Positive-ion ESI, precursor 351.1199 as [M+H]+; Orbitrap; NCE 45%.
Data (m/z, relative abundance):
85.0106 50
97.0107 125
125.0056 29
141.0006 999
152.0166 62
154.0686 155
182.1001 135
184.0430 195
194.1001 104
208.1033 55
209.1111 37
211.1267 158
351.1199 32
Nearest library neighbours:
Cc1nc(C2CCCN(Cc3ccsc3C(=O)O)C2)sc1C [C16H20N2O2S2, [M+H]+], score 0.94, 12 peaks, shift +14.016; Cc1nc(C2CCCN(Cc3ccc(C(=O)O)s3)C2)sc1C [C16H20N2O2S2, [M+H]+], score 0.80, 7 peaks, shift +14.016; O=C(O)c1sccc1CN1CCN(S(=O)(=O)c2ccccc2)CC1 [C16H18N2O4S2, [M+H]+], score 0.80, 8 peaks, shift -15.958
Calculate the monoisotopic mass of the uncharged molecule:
350.1123
Suggest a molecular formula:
C17H22N2O2S2
Main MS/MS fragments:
211.1267 C11H19N2S+; 184.0430 C8H10NO2S+; 182.1001 C10H16NS+; 154.0686 C8H12NS+; 141.0006 C6H5O2S+
Canonical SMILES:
CC(C)c1csc(C2CCCN(Cc3ccsc3C(=O)O)C2)n1
